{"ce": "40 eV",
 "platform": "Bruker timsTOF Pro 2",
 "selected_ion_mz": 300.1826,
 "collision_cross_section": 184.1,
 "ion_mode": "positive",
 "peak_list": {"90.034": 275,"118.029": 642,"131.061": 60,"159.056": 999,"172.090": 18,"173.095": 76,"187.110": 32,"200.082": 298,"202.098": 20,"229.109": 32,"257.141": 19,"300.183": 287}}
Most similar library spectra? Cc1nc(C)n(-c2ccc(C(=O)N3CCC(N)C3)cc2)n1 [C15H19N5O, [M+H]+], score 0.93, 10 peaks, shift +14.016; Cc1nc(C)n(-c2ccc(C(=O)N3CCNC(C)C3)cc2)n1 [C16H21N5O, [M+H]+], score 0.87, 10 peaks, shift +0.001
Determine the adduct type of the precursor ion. [M+H]+
Mass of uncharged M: 299.1746
Provide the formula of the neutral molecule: C16H21N5O
Functional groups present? amide, secondary amine, benzene ring
Structure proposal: C1CCNCCN1C(=O)c1ccc(-n2nc(C)nc2C)cc1
